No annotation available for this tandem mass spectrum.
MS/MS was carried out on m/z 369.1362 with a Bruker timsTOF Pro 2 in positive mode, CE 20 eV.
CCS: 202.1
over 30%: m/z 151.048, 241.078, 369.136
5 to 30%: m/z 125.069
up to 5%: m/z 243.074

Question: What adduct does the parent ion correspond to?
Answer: [M+Na]+
Question: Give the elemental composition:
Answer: C17H22N4O2S
Question: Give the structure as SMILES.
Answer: c1c(C)cccc1Cc1sc(NC(=O)NCCNC(C)=O)nc1C
Question: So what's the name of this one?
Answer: N-{2-[({4-methyl-5-[(3-methylphenyl)methyl]-1,3-thiazol-2-yl}carbamoyl)amino]ethyl}acetamide
